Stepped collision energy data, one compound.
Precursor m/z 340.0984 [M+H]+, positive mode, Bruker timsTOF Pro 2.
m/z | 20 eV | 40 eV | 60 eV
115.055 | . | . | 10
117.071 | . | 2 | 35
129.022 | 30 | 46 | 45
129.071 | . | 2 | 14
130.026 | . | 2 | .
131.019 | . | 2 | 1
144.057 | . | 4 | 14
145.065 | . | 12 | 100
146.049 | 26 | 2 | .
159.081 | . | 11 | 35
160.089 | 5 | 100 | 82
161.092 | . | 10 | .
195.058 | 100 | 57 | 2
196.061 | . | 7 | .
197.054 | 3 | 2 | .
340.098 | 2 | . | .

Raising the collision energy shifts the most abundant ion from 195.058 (C11H12ClO+) to 145.065 (C10H9O+).
Fragments: 195.058 C11H12ClO+, 159.081 C11H11O+, 146.049 C5H9ClN3+, 145.065 C10H9O+, 129.071 C10H9+, 129.022 C5H6ClN2+, 117.071 C9H9+
Formula: C16H19Cl2N3O
Smiles: COc1ccc2c(c1Cl)C(NCc1nn(C)cc1Cl)CCC2
Name: 8-chloro-N-[(4-chloro-1-methyl-1H-pyrazol-3-yl)methyl]-7-methoxy-1,2,3,4-tetrahydronaphthalen-1-amine
